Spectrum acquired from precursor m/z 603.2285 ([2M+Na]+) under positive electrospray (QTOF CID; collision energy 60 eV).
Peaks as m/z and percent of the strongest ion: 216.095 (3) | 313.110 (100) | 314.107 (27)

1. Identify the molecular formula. C14H18N4OS
2. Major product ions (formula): 313.110 C14H18N4NaOS+
